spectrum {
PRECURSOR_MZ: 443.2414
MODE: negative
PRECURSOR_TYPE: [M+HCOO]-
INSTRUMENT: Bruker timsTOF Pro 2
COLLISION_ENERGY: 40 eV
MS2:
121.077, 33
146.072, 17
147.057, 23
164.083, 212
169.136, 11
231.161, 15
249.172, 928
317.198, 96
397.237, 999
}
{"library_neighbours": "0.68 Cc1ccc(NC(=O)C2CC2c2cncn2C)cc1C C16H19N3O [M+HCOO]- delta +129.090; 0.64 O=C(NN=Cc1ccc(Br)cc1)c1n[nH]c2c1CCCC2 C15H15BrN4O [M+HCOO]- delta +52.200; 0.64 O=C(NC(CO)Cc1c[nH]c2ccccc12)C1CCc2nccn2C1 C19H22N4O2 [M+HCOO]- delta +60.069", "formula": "C21H30N6O2", "fragments": "397.237 C21H29N6O2-, 249.172 C13H21N4O-, 164.083 C8H10N3O-", "neutral_losses": "CH2O2 (formic acid from the adduct) to 397.237", "rdbe": "10", "groups": "amide, imidazole", "smiles": "CC(C)C(CNC(=O)C1CCn2cncc2C1)NC(=O)C1CCn2cncc2C1"}
